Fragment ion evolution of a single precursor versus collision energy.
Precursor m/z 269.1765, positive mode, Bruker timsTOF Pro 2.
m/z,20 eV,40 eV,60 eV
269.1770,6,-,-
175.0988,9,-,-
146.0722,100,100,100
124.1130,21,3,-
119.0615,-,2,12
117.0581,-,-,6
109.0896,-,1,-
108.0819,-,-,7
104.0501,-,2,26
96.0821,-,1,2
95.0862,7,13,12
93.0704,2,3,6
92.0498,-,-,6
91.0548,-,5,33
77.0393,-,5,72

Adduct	[M+H]+
Formula	C16H20N4
Smiles	C1(NCc2nncn2-c2ccccc2)CCC12CCC2
